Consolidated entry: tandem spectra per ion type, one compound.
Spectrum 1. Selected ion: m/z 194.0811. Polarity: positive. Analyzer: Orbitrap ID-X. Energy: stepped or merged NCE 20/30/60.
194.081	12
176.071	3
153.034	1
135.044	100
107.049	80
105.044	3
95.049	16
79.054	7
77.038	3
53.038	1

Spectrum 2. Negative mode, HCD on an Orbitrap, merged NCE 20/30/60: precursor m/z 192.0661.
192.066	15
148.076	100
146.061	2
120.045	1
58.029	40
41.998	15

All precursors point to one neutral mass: 193.0738 from 194.0811 as [M+H]+, 193.0734 from 192.0661 as [M-H]-.
FORMULA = C10H11NO3
FRAGMENTS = from the [M+H]+ precursor, 135.044 C8H7O2+, 107.049 C7H7O+, 95.049 C6H7O+, 79.054 C6H7+, 77.038 C6H5+
NAME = 4-(acetamidomethyl)benzoic acid
SMILES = N(Cc1ccc(C(=O)O)cc1)C(C)=O
